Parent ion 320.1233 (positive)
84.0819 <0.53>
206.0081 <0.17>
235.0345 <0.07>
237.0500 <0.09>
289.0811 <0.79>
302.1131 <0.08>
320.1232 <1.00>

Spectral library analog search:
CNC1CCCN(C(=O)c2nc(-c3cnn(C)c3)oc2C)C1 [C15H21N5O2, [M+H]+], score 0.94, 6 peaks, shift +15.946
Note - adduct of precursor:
[M+H]+
Formulas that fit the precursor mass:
C16H18FN3OS (+1.8 ppm), C16H13N7O (-6.7 ppm), C18H16F3NO (-7.4 ppm); 47 CHNOPSFCl formulas within 10 ppm
Neutral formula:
C16H18FN3OS
Structure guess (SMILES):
CNC1CCCN(C(=O)c2csc(-c3ccccc3F)n2)C1
Instrument:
Bruker timsTOF Pro 2
Collision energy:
20 eV
CCS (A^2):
169.7
